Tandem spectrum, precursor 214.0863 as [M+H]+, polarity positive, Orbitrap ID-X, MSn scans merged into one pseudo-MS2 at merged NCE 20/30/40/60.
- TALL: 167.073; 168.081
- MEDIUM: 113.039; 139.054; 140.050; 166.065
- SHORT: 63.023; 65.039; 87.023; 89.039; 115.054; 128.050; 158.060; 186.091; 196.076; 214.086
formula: C13H11NO2
groups: carboxylic acid, benzene ring, pyridine
smiles: O=C(O)c1nc2ccccc2cc1C1CC1
name: 3-Cyclopropylquinoline-2-carboxylic acid
